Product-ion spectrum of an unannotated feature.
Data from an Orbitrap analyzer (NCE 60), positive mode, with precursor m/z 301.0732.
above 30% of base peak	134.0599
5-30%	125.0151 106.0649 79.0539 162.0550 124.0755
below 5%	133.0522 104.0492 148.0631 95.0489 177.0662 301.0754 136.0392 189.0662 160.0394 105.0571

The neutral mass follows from [M+H]+ as 301.0732 - 1.0073 = 300.0659 Da.
Of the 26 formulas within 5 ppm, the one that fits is C16H13ClN2O2 (-2.1 ppm, RDBE 11).
Explained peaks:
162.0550 C9H8NO2+, loss of C7H6ClN
134.0599 C8H8NO+, loss of C8H6ClNO
125.0151 C7H6Cl+, loss of C9H8N2O2; chlorobenzyl
106.0649 C7H8N+, loss of C9H6ClNO2
104.0492 C7H6N+, loss of C9H8ClNO2
79.0539 C6H7+, loss of C10H7ClN2O2
Solution: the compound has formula C16H13ClN2O2 and SMILES Cc1ccc2oc(C(=O)NCc3ccc(Cl)cc3)cc2n1.
